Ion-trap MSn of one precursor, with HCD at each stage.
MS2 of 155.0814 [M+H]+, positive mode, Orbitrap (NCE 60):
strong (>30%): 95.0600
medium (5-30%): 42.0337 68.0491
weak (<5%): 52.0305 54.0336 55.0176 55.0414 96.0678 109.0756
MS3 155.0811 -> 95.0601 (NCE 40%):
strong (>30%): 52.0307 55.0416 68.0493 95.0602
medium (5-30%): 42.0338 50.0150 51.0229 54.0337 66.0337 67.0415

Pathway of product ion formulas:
C7H11N2O2+ -(C2H4O2)-> C5H7N2+
Elemental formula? C7H10N2O2
Report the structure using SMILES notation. Cn1nccc1CCC(=O)O
